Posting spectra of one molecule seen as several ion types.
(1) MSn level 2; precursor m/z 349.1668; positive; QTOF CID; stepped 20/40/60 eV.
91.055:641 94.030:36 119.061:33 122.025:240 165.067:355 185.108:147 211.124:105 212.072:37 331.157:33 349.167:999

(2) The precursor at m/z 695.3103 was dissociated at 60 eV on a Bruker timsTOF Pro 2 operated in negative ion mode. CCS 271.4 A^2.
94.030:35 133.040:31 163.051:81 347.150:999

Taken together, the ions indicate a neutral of 348.1595 from 349.1668 as [M+H]+, 348.1588 from 695.3103 as [2M-H]-.
Question: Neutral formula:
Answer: C20H20N4O2
Question: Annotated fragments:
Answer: from the [2M-H]- precursor, 347.150 C20H19N4O2-, 163.051 C8H7N2O2-, 133.040 C7H5N2O-, 94.030 C5H4NO-
Question: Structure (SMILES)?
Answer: O=C(NCCN(Cc1ccccc1)c1ccccn1)c1ccc(O)nc1
